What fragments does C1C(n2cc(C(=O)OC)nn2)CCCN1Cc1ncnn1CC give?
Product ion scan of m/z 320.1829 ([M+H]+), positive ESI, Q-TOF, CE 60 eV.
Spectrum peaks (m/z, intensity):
[68.051, 6] = C4H6N+ / [69.058, 3] = C4H7N+
[79.055, 3] = C6H7+ / [80.051, 7] = C5H6N+
[81.058, 8] = C5H7N+ / [82.041, 17] = C3H4N3+
[82.066, 7] = C5H8N+ / [84.082, 3] = C5H10N+
[94.066, 8] = C6H8N+ / [96.081, 100] = C6H10N+
[110.072, 16] = C5H8N3+ / [165.114, 2] = C8H13N4+
